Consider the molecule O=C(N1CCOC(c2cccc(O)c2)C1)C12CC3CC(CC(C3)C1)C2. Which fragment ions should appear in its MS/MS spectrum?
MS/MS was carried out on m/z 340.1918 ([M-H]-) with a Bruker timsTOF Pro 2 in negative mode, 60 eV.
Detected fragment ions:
{"mz_values": [92.0270,93.0340,106.0426,107.0506,121.0302,132.0448,135.0454,160.0411,179.1082,220.1359,340.1941], "intensity_values": [17,17,28,76,99,15,100,44,60,23,57], "ion": ["C6H4O-","C6H5O-","C7H6O-","C7H7O-","C7H5O2-","C8H6NO-","C8H7O2-","C9H6NO2-","","C13H18NO2-","C21H26NO3-"]}
CCS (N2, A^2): 191.9
